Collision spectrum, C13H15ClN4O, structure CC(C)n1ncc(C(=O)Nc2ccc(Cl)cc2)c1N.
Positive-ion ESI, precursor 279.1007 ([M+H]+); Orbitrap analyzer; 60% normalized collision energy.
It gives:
(110.0345,999),(54.0336,261),(134.0710,66),(84.0553,40),(219.0431,38),(178.0052,33),(67.0288,22),(150.0102,21)
